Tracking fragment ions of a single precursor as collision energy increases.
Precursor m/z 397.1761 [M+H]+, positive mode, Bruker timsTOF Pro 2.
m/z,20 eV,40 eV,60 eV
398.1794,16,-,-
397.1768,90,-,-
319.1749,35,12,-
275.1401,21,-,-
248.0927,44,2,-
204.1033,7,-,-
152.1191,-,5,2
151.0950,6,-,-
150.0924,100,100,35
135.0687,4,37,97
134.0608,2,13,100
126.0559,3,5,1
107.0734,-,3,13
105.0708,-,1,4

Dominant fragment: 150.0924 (C9H12NO+) at low energy, 134.0608 (C8H8NO+) at high energy.
Which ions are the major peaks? 275.1401 C15H19N2O3+, 248.0927 C13H14NO4+, 150.0924 C9H12NO+, 135.0687 C8H9NO+, 134.0608 C8H8NO+, 107.0734 C7H9N+. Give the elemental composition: C22H24N2O5. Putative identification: 4-(8-hydroxy-2,3,4,5-tetrahydro-1,4-benzoxazepine-4-carbonyl)-1-(2-methoxy-5-methylphenyl)pyrrolidin-2-one. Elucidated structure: COc1ccc(C)cc1N1CC(C(=O)N2CCOc3cc(O)ccc3C2)CC1=O.
